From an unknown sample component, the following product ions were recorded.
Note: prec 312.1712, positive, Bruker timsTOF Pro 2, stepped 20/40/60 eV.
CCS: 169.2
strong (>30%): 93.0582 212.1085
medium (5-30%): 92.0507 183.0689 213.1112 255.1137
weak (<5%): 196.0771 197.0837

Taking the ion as [M+H]+, the neutral mass is 312.1712 - 1.0073 = 311.1639 Da.
Of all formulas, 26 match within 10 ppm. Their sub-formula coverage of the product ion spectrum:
C18H21N3O2 +1.8 ppm, 94%
C13H22ClN7 +4.5 ppm, 92%
C11H18FN9O +6.7 ppm, 92%
The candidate C18H21N3O2 wins on explained fragment intensity; error +1.8 ppm, RDBE 10.
Annotated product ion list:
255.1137 C15H15N2O2+, loss of C3H7N
212.1085 C14H14NO+, loss of C4H8N2O
196.0771 C13H10NO+, loss of C5H12N2O
183.0689 C12H9NO+, loss of C6H13N2O
93.0582 C6H7N+, loss of C12H15N2O2
92.0507 C6H6N+, loss of C12H16N2O2
Candidate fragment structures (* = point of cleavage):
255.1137 *C(=O)NC(C)c1cccc(OCc2ccccn2)c1
212.1085 *C(C)c1cccc(OCc2ccccn2)c1
196.0771 *C(*)c1cccc(OCc2ccccn2)c1
183.0689 *c1cccc(OCc2ccccn2)c1
Structure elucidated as C=CCNC(=O)NC(C)c1cccc(OCc2ccccn2)c1; its formula is C18H21N3O2.
